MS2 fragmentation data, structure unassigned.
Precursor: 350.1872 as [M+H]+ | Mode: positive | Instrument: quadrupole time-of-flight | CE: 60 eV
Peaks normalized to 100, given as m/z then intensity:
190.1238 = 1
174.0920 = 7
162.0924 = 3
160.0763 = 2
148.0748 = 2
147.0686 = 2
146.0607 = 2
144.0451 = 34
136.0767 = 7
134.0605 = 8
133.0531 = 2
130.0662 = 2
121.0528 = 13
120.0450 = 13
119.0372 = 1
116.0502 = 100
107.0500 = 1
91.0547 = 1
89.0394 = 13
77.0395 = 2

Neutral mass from [M+H]+: 350.1872 - 1.0073 = 349.1799 Da.
Elemental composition C21H23N3O2 (+2.6 ppm, RDBE 12), picked from 38 formulas within 10 ppm.
Main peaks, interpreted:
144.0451 C9H6NO+, loss of C12H18N2O
136.0767 C8H10NO+, loss of C13H14N2O
134.0605 C8H8NO+, loss of C13H16N2O
121.0528 C7H7NO+, loss of C14H17N2O
120.0450 C7H6NO+, loss of C14H18N2O
116.0502 C8H6N+, loss of C13H18N2O2
89.0394 C7H5+, loss of C14H19N3O2
Bond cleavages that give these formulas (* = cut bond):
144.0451 *C(=O)c1cccc2cc[nH]c12
121.0528 *N(*)c1ccccc1OC
120.0450 *N(*)c1ccccc1OC
116.0502 *c1cccc2cc[nH]c12
It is N-[1-(2-methoxyphenyl)piperidin-4-yl]-1H-indole-7-carboxamide, C21H23N3O2; SMILES string COc1ccccc1N1CCC(NC(=O)c2cccc3cc[nH]c23)CC1.
